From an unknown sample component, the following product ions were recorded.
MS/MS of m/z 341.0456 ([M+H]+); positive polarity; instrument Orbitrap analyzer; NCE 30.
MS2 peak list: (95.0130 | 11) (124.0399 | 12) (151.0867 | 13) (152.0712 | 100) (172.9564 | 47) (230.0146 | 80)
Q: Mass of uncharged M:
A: 340.0381
Q: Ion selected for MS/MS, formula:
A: C15H15Cl2N2O3+
Q: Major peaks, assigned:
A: 172.9564 C7H3Cl2O+; 152.0712 C8H10NO2+; 151.0867 C8H11N2O+
Q: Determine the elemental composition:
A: C15H14Cl2N2O3
Q: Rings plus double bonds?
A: 9
Q: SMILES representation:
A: O=C(NCCCNC(=O)c1cc(Cl)ccc1Cl)c1ccco1
